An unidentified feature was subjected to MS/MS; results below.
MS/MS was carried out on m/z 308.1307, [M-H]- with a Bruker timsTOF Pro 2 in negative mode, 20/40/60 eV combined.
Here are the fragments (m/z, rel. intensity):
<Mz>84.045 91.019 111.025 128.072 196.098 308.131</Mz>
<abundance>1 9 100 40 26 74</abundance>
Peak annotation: 196.098 C10H14NO3-; 128.072 C6H10NO2-; 111.025 C6H4FO-; 91.019 C6H3O-. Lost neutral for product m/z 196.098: C6H5FO. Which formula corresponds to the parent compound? C16H20FNO4. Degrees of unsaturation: 7. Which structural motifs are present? carboxylic acid, amide, benzene ring, pyrrolidine, aryl fluoride. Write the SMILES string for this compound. CC1(C(=O)O)CCN(C(=O)CCCOc2cccc(F)c2)C1.
